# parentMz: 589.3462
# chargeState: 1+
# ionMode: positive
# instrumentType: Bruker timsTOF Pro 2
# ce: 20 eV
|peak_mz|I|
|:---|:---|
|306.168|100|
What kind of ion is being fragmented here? [2M+Na]+
Mass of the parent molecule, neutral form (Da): 283.1784
What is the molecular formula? C15H25NO4
Unsaturation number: 4
